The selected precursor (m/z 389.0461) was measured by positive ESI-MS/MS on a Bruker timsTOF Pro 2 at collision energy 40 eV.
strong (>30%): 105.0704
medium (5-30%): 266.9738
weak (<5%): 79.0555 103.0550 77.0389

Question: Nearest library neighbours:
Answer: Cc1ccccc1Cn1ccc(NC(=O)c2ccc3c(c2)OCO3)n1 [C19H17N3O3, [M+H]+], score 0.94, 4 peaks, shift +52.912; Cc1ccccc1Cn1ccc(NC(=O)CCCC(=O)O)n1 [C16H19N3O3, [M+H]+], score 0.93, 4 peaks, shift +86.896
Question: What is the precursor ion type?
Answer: [M+H]+
Question: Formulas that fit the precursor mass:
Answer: C19H14Cl2N2O3 (+1.7 ppm), C10H13ClN10OS2 (-4.0 ppm), C23H10F2O2S (+4.8 ppm), C11H13N6O6PS (+8.6 ppm); 230 CHNOPSFCl formulas within 10 ppm
Question: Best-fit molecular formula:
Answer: C19H14Cl2N2O3
Question: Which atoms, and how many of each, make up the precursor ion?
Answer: C19H15Cl2N2O3+
Question: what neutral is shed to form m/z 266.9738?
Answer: C8H10O
Question: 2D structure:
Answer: c1(C(=O)OCc2cccc(C)c2)ccccc1-n1ncc(Cl)c(Cl)c1=O
